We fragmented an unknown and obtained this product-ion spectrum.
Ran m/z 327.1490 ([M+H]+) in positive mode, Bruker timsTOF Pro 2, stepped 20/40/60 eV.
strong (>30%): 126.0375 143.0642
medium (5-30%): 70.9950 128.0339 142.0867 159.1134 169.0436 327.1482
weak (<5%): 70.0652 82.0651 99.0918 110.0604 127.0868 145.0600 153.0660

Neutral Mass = 326.1413
Formula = C14H22N4O3S
Rdbe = 6
Smiles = CCc1nc(CNC(=O)NC2CCCN(C(=O)OC)C2)cs1
